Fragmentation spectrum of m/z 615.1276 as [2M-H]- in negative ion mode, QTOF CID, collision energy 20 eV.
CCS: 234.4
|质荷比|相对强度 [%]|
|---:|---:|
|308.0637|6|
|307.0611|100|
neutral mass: 308.0676
formula: C13H13ClN4O3
